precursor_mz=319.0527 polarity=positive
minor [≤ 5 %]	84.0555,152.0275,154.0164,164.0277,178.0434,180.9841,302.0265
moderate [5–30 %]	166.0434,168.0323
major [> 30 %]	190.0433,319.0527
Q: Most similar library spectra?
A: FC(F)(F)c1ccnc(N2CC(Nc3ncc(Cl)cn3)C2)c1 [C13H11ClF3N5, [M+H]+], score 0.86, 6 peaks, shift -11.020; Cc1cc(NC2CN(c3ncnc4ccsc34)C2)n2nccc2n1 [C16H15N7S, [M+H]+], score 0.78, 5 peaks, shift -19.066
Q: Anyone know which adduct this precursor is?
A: [M+H]+
Q: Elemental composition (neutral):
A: C13H11ClN6S
Q: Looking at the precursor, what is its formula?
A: C13H12ClN6S+
Q: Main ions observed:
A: 190.0433 C9H8N3S+; 168.0323 C7H7ClN3+; 166.0434 C7H8N3S+; 154.0164 C6H5ClN3+; 152.0275 C6H6N3S+
Q: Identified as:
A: 5-chloro-N-(1-{thieno[3,2-d]pyrimidin-4-yl}azetidin-3-yl)pyrimidin-2-amine
Q: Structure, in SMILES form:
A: Clc1cnc(NC2CN(c3ncnc4ccsc34)C2)nc1
Q: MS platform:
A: Orbitrap ID-X
Q: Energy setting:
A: 20% (normalized)
